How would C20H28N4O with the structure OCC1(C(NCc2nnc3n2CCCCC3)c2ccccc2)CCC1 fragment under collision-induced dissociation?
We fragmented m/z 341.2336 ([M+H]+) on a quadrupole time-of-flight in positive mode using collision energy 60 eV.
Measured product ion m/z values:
138.1031	100
91.0550	70
150.1030	48
96.0562	46
129.0703	27
128.0622	20
142.0780	14
83.0486	12
115.0548	10
96.0817	10
141.0706	7
167.1301	6
77.0392	6
79.0549	6
127.0544	4
82.0407	3
